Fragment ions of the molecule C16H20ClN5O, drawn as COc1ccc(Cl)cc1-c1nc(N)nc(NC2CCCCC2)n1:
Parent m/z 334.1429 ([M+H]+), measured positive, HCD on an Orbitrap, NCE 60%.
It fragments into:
Major (above 30% of base peak): 237.0409 [C9H8ClN5O+] | Moderate (5-30%): 252.0644 [C10H11ClN5O+] 209.0462 [C11H5N4O+] 168.0210 85.0507 55.0541 [C4H7+] 43.0291 | Minor (below 5%): 152.9975 141.0101 [C7H6ClO+] 68.0242
